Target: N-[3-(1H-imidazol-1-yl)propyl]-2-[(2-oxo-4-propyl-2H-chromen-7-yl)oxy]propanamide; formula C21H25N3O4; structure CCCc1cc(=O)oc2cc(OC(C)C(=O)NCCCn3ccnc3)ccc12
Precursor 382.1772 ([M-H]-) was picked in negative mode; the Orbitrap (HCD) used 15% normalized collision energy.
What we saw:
peak 118.0406 26;
peak 203.0705 453 C12H11O3-;
peak 310.1551 1000 C18H20N3O2-;
peak 314.1257 119;
peak 382.1764 191 C21H24N3O4-
